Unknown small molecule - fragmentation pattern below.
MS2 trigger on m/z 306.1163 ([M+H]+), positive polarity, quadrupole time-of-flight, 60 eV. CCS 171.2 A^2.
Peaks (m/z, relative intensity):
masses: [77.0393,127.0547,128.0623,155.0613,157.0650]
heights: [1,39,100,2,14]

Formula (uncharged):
C16H19NO3S
Structural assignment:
CS(=O)(=O)C1CCN(C(=O)c2ccc3c(c2)CCC=C3)C1
